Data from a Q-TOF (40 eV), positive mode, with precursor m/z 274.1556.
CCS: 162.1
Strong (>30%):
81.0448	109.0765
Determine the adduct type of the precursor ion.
[M+H]+
Candidate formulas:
C7H21ClFN7O (+1.1 ppm), C10H22F3N3S (-1.2 ppm), C15H19N3O2 (+2.2 ppm), C10H20ClN7 (+5.3 ppm); 12 CHNOPSFCl formulas within 10 ppm
Formula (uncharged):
C15H19N3O2
Top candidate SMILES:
CCn1cc(CN(C)Cc2ccccc2C(=O)O)cn1
